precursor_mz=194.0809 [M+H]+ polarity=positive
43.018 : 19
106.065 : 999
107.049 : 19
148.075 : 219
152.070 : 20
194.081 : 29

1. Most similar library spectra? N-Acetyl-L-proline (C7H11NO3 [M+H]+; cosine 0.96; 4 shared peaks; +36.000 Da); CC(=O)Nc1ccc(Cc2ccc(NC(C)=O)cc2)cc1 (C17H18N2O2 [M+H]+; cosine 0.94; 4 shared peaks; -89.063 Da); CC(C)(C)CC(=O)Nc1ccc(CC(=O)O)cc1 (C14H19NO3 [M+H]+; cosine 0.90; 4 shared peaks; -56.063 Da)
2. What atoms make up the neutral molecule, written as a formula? C10H11NO3
3. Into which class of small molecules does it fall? Benzenoids > Benzene and substituted derivatives
4. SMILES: CC(=O)Nc1ccc(CC(=O)O)cc1
5. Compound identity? actarit
6. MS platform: Orbitrap ID-X
7. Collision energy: 30% (normalized)
